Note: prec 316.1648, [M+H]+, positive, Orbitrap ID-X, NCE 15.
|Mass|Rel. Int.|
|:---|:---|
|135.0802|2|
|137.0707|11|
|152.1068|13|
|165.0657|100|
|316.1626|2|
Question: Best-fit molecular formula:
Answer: C17H21N3O3
Question: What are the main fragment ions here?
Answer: 165.0657 C8H9N2O2+; 152.1068 C9H14NO+; 137.0707 C7H9N2O+
Question: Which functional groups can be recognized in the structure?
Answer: amide; methoxy; benzene ring
Question: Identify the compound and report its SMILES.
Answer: COc1ccccc1CCNC(=O)C(C)n1nc(C)ccc1=O
